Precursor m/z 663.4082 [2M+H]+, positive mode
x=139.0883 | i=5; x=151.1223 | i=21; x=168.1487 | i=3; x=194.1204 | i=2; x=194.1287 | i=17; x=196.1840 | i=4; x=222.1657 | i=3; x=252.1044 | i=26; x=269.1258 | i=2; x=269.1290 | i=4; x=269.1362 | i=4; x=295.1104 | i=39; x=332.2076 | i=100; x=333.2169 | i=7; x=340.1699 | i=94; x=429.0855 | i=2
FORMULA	C17H25N5O2
GROUPS	urea, pyridine, pyrazole
SMILES	CCOc1ncccc1NC(=O)NC(C)Cc1c(C)nn(C)c1C
INSTRUMENT	Bruker timsTOF Pro 2
COLLISION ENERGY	20/40/60 eV combined
CCS	241.0
